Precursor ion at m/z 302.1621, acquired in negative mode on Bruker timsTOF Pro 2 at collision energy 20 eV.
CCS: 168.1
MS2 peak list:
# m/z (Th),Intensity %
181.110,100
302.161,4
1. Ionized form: [M-H]-
2. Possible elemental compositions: C15H21N5O2 (-0.5 ppm), C13H20F3N5 (+7.6 ppm), C9H23F2N5O4 (-8.0 ppm); 14 CHNOPSFCl formulas within 10 ppm
3. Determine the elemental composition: C15H21N5O2
4. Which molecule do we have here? 2-ethyl-N-methyl-N-{[(2S,3S)-3-(1H-1,2,4-triazol-5-yl)oxolan-2-yl]methyl}-1H-pyrrole-3-carboxamide
5. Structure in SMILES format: CCc1[nH]ccc1C(=O)N(C)CC1OCCC1c1ncn[nH]1
